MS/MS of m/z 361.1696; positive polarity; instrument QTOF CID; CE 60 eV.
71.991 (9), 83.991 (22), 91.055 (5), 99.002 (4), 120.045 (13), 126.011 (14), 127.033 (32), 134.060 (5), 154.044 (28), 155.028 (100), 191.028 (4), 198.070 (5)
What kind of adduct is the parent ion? [M+H]+
Formula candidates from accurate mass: C18H24N4O2S (+0.9 ppm), C17H28O6S (+4.6 ppm), C17H29Cl2F3 (+6.9 ppm), C15H28N4O2S2 (-8.5 ppm); 74 CHNOPSFCl formulas within 10 ppm
Which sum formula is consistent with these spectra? C18H24N4O2S
Can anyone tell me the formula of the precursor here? C18H25N4O2S+
What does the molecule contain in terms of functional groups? amide, aniline nitrogen, benzene ring, piperazine, thiazole
Best-matching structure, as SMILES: CCNc1nc(C(=O)N2CCN(c3ccccc3OCC)CC2)cs1
Annotated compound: 4-[4-(2-ethoxyphenyl)piperazine-1-carbonyl]-N-ethyl-1,3-thiazol-2-amine
